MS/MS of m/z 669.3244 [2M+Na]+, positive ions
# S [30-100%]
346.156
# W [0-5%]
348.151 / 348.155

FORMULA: C16H25N3O2S
FRAGMENTS: 346.156 C16H25N3NaO2S+
INSTRUMENT: Bruker timsTOF Pro 2
COLLISION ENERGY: 60 eV
CCS: 274.1
